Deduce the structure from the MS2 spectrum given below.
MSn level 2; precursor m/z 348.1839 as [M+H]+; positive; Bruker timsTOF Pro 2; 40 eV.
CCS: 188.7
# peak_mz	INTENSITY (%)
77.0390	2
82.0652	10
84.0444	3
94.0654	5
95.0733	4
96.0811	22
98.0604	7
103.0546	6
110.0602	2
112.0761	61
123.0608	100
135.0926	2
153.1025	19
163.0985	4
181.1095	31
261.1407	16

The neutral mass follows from [M+H]+ as 348.1839 - 1.0073 = 347.1766 Da.
Formula: C17H22FN5O2, +2.5 ppm, RDBE 9 (one of 39 candidates at 10 ppm).
How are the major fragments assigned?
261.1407 C15H18FN2O+, loss of C2H5N3O
153.1025 C8H13N2O+, loss of C9H10FN3O
123.0608 C8H8F+, loss of C9H15N5O2
112.0761 C6H10NO+, loss of C11H13FN4O
98.0604 C5H8NO+, loss of C12H15FN4O
96.0811 C6H10N+, loss of C11H13FN4O2
82.0652 C5H8N+, loss of C12H15FN4O2
Cleaved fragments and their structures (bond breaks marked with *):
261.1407 *CC1(*)CCN(CC(=O)NCc2ccc(C)c(F)c2)C1
123.0608 *Cc1ccc(C)c(F)c1
112.0761 *CN1CCC(O)(C*)C1
Candidate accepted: Cc1ccc(CNC(=O)CN2CCC(O)(Cn3ccnn3)C2)cc1F, C17H22FN5O2.
